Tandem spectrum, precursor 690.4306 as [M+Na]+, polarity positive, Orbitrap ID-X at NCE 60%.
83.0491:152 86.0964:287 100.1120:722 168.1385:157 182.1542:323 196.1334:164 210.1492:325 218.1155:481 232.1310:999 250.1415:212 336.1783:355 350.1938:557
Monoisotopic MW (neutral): 667.4408. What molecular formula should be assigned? C35H61N3O9. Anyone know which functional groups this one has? lactone; lactam. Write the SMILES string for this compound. O=C1OC(CC(C)C)C(=O)N(C)C(C(C)CC)C(=O)OC(C(C)C)C(=O)N(C)C(C(C)C)C(=O)OC(C(C)C)C(=O)N(C)C1C(C)C.
